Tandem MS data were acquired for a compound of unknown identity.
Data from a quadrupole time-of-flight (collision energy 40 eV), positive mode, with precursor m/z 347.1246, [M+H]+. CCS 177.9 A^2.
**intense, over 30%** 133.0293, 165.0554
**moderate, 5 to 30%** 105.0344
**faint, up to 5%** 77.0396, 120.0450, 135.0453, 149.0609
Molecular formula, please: C17H18N2O6. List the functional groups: carboxylic acid, amide, methoxy, benzene ring. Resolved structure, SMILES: COc1ccc(CNC(=O)c2ncoc2C2CCCO2)cc1C(=O)O.
